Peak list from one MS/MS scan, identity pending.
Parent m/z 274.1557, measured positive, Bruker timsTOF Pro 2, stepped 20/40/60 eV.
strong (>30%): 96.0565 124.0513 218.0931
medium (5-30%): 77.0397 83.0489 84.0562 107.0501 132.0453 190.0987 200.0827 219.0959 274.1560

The [M+H]+ assignment implies a neutral mass of 274.1557 - 1.0073 = 273.1484 Da.
Formula: C15H19N3O2, +2.6 ppm, RDBE 8 (one of 13 candidates at 10 ppm).
Observed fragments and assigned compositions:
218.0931 C11H12N3O2+, loss of C4H8
200.0827 C11H10N3O+, loss of C4H10O
190.0987 C10H12N3O+, loss of C5H8O
132.0453 C8H6NO+, loss of C7H14N2O
124.0513 C5H6N3O+, loss of C10H14O
107.0501 C7H7O+, loss of C8H13N3O
96.0565 C4H6N3+, loss of C11H14O2
77.0397 C6H5+, loss of C9H15N3O2; phenyl
Structure: CCC(C)n1nccc1NC(=O)COc1ccccc1 (C15H19N3O2).
